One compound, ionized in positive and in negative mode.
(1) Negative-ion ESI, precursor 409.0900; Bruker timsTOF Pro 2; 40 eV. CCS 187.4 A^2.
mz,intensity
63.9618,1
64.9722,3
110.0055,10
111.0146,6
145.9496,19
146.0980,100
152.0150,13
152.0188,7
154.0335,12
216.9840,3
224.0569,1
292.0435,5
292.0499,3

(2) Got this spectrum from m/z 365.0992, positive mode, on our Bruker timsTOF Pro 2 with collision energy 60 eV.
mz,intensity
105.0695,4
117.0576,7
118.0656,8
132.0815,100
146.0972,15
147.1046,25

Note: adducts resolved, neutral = 364.0918 from 409.0900 as [M+HCOO]-; 364.0919 from 365.0992 as [M+H]+.
FORMULA: C17H20N2O3S2
FRAGMENTS: from the [M+HCOO]- precursor, 154.0335 C7H8NOS-, 152.0188 C7H6NOS-, 146.0980 C10H12N-, 145.9496 C4H2O2S2-, 110.0055 C5H4NS-
SMILES: CCc1cccc2c1N(S(=O)(=O)c1ccc(CNC(C)=O)s1)CC2
NAME: N-({5-[(7-ethyl-2,3-dihydro-1H-indol-1-yl)sulfonyl]thiophen-2-yl}methyl)acetamide
